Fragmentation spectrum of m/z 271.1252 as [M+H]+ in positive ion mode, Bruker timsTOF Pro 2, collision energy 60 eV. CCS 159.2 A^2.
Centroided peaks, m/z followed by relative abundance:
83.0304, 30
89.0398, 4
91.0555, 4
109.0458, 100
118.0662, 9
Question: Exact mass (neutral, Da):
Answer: 270.1168
Question: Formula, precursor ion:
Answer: C16H16FN2O+
Question: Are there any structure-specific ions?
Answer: 109.0458 = fluorobenzyl
Question: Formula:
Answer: C16H15FN2O
Question: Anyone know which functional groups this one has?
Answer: amide, aniline nitrogen, benzene ring, aryl fluoride
Question: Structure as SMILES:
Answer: C1(C(N)=O)Cc2ccccc2N1Cc1ccc(F)cc1
